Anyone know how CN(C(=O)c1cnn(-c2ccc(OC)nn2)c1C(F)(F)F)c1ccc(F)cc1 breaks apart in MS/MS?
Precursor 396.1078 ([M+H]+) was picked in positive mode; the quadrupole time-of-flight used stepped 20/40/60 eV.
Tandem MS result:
109.041 : 5, 124.056 : 5, 205.053 : 10, 253.054 : 31, 376.103 : 100, 396.108 : 56
